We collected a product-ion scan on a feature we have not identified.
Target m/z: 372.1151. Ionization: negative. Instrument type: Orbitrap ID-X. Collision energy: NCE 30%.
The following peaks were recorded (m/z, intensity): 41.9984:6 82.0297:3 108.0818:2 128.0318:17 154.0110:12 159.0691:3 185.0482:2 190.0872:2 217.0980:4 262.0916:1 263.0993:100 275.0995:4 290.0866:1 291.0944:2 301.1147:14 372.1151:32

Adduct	[M-H]-
Neutral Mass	373.1238
Formula	C19H17F2N3O3
Rdbe	12
Smiles	C#CCNC(=O)C(=O)c1c(C)c(C(=O)Nc2ccc(F)c(F)c2)n(C)c1C
Name	GLP-26
